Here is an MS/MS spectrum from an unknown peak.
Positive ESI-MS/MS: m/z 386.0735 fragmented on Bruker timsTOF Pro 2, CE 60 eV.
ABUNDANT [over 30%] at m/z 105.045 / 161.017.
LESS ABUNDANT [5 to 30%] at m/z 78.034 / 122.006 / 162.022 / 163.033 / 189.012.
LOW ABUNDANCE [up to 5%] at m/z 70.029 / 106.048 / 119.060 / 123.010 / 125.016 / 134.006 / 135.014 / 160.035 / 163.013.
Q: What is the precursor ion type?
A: [M+H]+
Q: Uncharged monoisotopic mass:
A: 385.0652
Q: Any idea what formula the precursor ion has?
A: C19H17ClN3O2S+
Q: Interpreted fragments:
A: 189.012 C9H5N2OS+, 163.033 C8H7N2S+, 161.017 C8H5N2S+, 125.016 C7H6Cl+, 78.034 C5H4N+, 70.029 C3H4NO+
Q: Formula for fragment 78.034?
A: C5H4N+
Q: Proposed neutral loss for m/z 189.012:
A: C10H12ClNO
Q: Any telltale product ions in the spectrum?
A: 125.016 = chlorobenzyl
Q: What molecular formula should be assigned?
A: C19H16ClN3O2S
Q: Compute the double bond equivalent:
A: 13
Q: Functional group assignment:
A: amide, benzene ring, pyridine, morpholine, thiazole, aryl chloride
Q: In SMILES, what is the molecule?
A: O=C(c1cnc(-c2ccccn2)s1)N1CCOC(c2cccc(Cl)c2)C1
